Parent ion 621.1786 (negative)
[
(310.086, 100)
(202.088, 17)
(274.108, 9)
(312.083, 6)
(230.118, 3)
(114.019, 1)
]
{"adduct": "[2M-H]-", "neutral_mass": "311.0924", "formula": "C15H18ClNO4", "smiles": "OC(=O)C(C)NC(=O)C1(c2ccccc2Cl)CCOCC1", "instrument": "Bruker timsTOF Pro 2", "collision_energy": "40 eV", "ccs": "233.4"}
